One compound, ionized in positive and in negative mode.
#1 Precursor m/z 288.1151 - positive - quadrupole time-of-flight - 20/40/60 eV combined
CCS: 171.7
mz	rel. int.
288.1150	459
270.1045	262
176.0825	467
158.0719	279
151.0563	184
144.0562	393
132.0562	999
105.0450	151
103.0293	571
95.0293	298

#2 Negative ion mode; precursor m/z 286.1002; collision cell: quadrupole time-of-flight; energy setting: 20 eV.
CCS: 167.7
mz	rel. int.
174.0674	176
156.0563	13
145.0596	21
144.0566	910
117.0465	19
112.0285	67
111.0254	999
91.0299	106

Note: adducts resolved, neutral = 287.1078 from 288.1151 as [M+H]+; 287.1075 from 286.1002 as [M-H]-.
{"formula": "C15H14FN3O2", "fragments": "from the [M-H]- precursor, 174.0674 C9H8N3O-; 144.0566 C8H6N3-; 111.0254 C6H4FO-; 91.0299 C5H3N2-", "smiles": "N#Cc1ccc(NCC(O)COc2ccc(F)cc2)nc1", "name": "6-{[3-(4-fluorophenoxy)-2-hydroxypropyl]amino}pyridine-3-carbonitrile"}
